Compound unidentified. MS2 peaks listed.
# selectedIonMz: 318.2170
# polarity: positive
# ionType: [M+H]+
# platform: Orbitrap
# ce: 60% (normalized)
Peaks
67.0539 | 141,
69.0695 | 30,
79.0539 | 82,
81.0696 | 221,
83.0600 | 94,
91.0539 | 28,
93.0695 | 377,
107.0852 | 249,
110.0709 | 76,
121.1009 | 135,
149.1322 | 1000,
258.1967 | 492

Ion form [M+H]+; neutral M computed as 318.2170 - 1.0073 = 317.2097.
Candidates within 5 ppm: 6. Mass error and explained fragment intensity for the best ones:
C18H27N3O2 -1.9 ppm, 100%
C11H24FN9O +3.0 ppm, 83%
C11H27N9S -4.1 ppm, 83%
Discriminating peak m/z 258.1967: C18H27N3O2 explains as C16H24N3+; C11H27N9S has no candidate.
Fragment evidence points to C18H27N3O2; deviation -1.9 ppm, 7 rings plus double bonds.
So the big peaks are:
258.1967 C16H24N3+, loss of C2H4O2
149.1322 C11H17+, loss of C7H11N3O2
121.1009 C9H13+, loss of C9H15N3O2
107.0852 C8H11+, loss of C10H17N3O2
93.0695 C7H9+, loss of C11H19N3O2
83.0600 C4H7N2+, loss of C14H21NO2
81.0696 C6H9+, loss of C12H19N3O2
What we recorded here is M2 ion channel blocker, with formula C18H27N3O2 and SMILES COC(=O)C(CC1C=NC=N1)NCC12CC3CC(CC(C3)C1)C2.
